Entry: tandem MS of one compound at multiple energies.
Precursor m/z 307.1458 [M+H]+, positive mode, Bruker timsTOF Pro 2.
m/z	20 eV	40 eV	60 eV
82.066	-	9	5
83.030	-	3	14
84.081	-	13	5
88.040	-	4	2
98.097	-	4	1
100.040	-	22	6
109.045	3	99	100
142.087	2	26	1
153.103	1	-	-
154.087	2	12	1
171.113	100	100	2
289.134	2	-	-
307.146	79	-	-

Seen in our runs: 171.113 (C8H15N2O2+) tops the low-energy scan, 109.045 (C7H6F+) tops the high-energy scan.
FRAGMENTS: 171.113 C8H15N2O2+; 154.087 C8H12NO2+; 142.087 C7H12NO2+; 109.045 C7H6F+; 100.040 C4H6NO2+; 84.081 C5H10N+
FORMULA: C16H19FN2O3
SMILES: O=C(Cc1ccccc1F)N1CCC(CN2CCOC2=O)C1
